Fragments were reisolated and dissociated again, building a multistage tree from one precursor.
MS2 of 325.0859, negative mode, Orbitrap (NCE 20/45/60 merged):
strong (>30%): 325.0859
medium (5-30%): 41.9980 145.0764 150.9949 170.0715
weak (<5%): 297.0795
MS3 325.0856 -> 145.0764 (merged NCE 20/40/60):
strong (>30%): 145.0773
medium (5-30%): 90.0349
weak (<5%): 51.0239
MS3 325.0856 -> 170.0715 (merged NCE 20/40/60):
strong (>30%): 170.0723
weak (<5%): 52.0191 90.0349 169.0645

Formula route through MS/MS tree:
C17H14ClN4O- -(C8H5ClN2O)-> C9H9N2-
C17H14ClN4O- -(C7H6ClNO)-> C10H8N3-
adduct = [M-H]-
formula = C17H15ClN4O
smiles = Cc1ccc2nc(C)c(C(=O)NN=Cc3cccc(Cl)c3)n2c1
